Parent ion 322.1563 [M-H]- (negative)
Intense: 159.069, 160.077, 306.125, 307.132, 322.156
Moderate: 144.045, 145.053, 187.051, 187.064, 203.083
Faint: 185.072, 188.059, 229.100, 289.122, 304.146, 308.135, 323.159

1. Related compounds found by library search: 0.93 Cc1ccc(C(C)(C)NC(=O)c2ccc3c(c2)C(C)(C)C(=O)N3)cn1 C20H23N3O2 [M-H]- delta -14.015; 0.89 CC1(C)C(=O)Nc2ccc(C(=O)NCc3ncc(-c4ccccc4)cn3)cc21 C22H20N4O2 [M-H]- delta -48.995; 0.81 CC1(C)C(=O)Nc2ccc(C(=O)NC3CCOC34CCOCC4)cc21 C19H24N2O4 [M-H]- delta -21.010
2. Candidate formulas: C11H23ClFN7O (-0.3 ppm), C19H21N3O2 (+0.6 ppm), C12H21N9S (-1.5 ppm), C9H22FN9OS (-5.0 ppm); 29 CHNOPSFCl formulas within 10 ppm
3. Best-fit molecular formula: C19H21N3O2
4. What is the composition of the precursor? C19H20N3O2-
5. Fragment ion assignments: 307.132 C18H17N3O2-, 306.125 C18H16N3O2-, 160.077 C10H10NO-, 159.069 C10H9NO-, 145.053 C9H7NO-
6. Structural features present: amide; lactam; benzene ring; pyridine
7. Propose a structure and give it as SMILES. Cc1ccc(C(C)NC(=O)c2ccc3c(c2)C(C)(C)C(=O)N3)nc1
8. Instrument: Bruker timsTOF Pro 2
9. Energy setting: 40 eV
10. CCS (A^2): 193.4
